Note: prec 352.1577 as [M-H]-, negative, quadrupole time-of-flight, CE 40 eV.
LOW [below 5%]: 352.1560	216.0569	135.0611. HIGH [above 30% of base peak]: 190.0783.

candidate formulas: C12H28N5O3PS (-0.2 ppm), C19H20FN5O (-0.6 ppm), C13H28ClN5O2S (-0.7 ppm); 42 CHNOPSFCl formulas within 10 ppm
formula: C19H20FN5O
precursor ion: C19H19FN5O-
fragments: 190.0783 C10H9FN3-
rdbe: 12
smiles: Cc1n[nH]c(NC(=O)C2CCn3c(cnc3C)C2)c1-c1cccc(F)c1
